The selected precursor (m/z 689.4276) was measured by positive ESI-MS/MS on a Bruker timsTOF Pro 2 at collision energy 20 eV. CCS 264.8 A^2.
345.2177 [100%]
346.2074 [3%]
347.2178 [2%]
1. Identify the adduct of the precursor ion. [2M+H]+
2. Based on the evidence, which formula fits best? C20H28N2O3
